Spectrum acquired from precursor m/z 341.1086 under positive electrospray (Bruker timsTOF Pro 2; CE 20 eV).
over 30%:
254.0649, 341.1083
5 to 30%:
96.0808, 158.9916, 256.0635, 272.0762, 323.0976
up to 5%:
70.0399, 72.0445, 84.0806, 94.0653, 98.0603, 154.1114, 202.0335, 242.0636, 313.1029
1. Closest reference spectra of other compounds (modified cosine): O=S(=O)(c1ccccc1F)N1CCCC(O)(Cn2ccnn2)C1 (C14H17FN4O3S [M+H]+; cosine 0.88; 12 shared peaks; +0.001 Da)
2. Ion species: [M+H]+
3. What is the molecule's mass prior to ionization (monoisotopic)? 340.1005
4. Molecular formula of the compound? C14H17FN4O3S
5. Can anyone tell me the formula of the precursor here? C14H18FN4O3S+
6. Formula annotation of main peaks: 323.0976 C14H16FN4O2S+, 272.0762 C12H15FNO3S+, 254.0649 C12H13FNO2S+, 158.9916 C6H4FO2S+, 96.0808 C6H10N+
7. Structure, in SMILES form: O=S(=O)(c1ccc(F)cc1)N1CCCC(O)(Cn2ccnn2)C1
